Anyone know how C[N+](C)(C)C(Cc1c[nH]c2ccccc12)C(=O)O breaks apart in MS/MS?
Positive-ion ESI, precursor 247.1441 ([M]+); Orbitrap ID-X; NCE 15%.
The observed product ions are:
strong (>30%): 188.0707 [C11H10NO2+] 60.0808 [C3H10N+]
medium (5-30%): 247.1445 [C14H19N2O2+] 146.0601
